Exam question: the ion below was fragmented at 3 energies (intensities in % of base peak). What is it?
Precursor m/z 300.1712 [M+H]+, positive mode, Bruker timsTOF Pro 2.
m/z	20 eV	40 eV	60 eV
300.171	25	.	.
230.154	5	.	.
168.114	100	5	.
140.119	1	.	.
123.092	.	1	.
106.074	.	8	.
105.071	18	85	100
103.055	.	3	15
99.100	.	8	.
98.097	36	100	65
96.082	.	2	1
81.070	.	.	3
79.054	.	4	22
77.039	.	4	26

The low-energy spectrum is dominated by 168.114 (C8H14N3O+), the high-energy spectrum by 105.071 (C8H9+).
{"fragments": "168.114 C8H14N3O+; 105.071 C8H9+; 103.055 C8H7+; 98.097 C6H12N+; 79.054 C6H7+; 77.039 C6H5+", "formula": "C17H21N3O2", "smiles": "C(=O)(Cc1cccc(C)c1)N1CCCCCC1c1ncon1"}
